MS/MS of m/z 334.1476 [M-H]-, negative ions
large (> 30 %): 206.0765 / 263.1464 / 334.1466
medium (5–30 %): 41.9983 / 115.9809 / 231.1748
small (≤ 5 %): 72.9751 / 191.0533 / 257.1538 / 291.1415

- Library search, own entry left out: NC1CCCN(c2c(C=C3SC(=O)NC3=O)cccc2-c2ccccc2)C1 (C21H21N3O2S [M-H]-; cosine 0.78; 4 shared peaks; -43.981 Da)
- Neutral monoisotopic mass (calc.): 335.1555
- Molecular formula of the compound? C18H25NO3S
- Write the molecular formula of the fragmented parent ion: C18H24NO3S-
- Are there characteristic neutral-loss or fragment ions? 41.9983 = cyanate
- What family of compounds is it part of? Benzenoids > Benzene and substituted derivatives > Phenylpropanes
- functional_groups: imide; phenol; thioether; benzene ring
- Top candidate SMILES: CC(C)(C)c1cc(CC2SC(=O)NC2=O)cc(C(C)(C)C)c1O
- MS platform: Orbitrap ID-X
- Energy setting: stepped or merged NCE 20/30/60
